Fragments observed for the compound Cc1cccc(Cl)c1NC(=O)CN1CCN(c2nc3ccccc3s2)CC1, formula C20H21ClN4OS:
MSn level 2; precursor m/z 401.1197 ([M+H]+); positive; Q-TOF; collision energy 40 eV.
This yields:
80.050 (Intensität 8) = C5H6N+
82.066 (Intensität 26) = C5H8N+
151.033 (Intensität 30)
177.049 (Intensität 100) = C9H9N2S+
189.049 (Intensität 9)
191.053 (Intensität 3)
203.065 (Intensität 20)
232.091 (Intensität 36) = C12H14N3S+
CCS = 191.2
